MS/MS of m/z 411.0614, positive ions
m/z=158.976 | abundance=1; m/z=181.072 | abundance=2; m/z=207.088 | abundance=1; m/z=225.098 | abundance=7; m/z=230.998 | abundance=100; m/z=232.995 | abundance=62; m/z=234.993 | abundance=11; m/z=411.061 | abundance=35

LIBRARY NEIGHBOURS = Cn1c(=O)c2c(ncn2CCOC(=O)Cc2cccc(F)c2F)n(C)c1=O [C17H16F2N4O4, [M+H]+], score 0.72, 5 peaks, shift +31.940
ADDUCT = [M+H]+
CANDIDATE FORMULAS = C19H7ClN10 (-0.6 ppm), C17H16Cl2N4O4 (-1.8 ppm), C17H19N2O4PS2 (+4.2 ppm), C15H11FN4O9 (+7.6 ppm); 271 CHNOPSFCl formulas within 10 ppm
FORMULA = C17H16Cl2N4O4
SMILES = Cn1c(=O)c2c(ncn2CCOC(=O)Cc2c(Cl)cccc2Cl)n(C)c1=O
INSTRUMENT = Bruker timsTOF Pro 2
COLLISION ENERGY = 20 eV
CCS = 182.6
